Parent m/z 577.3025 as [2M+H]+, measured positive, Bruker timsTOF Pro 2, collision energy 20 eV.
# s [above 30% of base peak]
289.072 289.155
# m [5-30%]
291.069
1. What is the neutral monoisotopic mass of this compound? 288.1474
2. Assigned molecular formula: C16H20N2O3
3. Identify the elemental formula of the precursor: C32H41N4O6+
4. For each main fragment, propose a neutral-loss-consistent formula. 289.155 C16H21N2O3+
